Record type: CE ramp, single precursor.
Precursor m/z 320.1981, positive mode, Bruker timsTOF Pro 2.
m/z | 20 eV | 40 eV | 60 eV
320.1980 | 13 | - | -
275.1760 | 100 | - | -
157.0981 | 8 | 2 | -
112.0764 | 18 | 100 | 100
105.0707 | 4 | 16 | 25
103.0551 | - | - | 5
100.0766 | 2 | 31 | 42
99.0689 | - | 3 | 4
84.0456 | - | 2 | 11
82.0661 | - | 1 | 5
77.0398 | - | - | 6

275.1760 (C16H23N2O2+) is most intense at low collision energy but is overtaken by 112.0764 (C6H10NO+) at high collision energy.
adduct: [M+H]+
fragments: 275.1760 C16H23N2O2+, 112.0764 C6H10NO+, 105.0707 C8H9+, 100.0766 C5H10NO+, 84.0456 C4H6NO+
formula: C17H25N3O3
smiles: Cc1ccccc1CN(C)C(=O)CN1CCOC(C)C1C(N)=O
